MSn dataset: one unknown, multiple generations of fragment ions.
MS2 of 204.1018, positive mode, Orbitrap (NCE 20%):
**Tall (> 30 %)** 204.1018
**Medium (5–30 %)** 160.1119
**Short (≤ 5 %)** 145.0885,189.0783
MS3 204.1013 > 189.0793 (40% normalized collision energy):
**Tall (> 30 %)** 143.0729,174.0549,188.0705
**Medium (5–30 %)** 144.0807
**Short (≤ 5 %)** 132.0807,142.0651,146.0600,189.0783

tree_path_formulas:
C12H14NO2+ -(CH3)-> C11H11NO2+
1. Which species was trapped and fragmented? [M+H]+
2. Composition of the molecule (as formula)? C12H13NO2
3. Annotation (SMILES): CC1=Nc2cccc(C(=O)O)c2C1(C)C
